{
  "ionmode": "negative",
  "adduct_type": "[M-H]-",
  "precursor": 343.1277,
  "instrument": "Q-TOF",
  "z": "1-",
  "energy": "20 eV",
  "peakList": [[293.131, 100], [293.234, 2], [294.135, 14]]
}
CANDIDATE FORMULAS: C16H19F3N2O3 (+0.6 ppm), C8H22Cl2N10O (-1.6 ppm), C14H21FN4O3S (+9.1 ppm), C12H23F3N4S2 (+9.7 ppm); 71 CHNOPSFCl formulas within 10 ppm
FORMULA: C16H19F3N2O3
SMILES: O=C(CNC(=O)c1ccc(F)cc1OC(F)F)NC1CCCCC1
